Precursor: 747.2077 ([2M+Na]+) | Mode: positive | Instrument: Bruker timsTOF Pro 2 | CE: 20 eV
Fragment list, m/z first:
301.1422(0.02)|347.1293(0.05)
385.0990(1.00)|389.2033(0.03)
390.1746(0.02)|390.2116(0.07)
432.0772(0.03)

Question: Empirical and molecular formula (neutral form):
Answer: C18H19FN2O3S
Question: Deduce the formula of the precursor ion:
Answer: C36H38F2N4NaO6S2+
Question: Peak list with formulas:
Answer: 385.0990 C18H19FN2NaO3S+
